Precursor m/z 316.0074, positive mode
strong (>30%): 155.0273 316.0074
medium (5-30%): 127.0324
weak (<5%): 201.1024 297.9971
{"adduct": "[M+H]+", "neutral_mass": "315.0000", "formula": "C12H11Cl2N3OS", "fragments": "155.0273 C6H7N2OS+; 127.0324 C5H7N2S+", "groups": "amide; thioether; benzene ring; imidazole; aryl chloride", "smiles": "Cn1ccnc1SCC(=O)Nc1cc(Cl)ccc1Cl", "instrument": "Orbitrap ID-X", "collision_energy": "20% (normalized)"}
